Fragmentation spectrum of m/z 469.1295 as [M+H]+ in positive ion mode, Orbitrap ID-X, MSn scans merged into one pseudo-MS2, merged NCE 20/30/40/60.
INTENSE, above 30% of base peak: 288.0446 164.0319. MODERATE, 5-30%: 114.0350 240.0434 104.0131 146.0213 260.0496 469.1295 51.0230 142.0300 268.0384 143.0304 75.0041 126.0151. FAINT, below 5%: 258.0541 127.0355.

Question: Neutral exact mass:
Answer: 468.1221
Question: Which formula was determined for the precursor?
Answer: C21H18F5N4O3+
Question: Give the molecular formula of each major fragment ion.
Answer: 268.0384 C13H6F4NO+, 240.0434 C12H6F4N+, 164.0319 C6H5F3NO+, 146.0213 C6H3F3N+, 143.0304 C7H5F2O+, 126.0151 C6H2F2N+, 104.0131 C6H2NO+, 51.0230 C4H3+
Question: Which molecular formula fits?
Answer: C21H17F5N4O3
Question: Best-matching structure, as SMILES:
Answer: CN1CCCn2c1cc(OCc1cc(F)c(Oc3ccc(C(F)(F)F)nc3)c(F)c1)nc2=O
Question: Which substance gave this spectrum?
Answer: Lp-PLA2-IN-1
